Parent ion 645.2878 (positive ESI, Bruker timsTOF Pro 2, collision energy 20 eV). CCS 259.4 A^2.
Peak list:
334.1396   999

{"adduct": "[2M+Na]+", "formula": "C15H17N7O", "precursor_ion": "C30H34N14NaO2+", "rdbe": "11"}
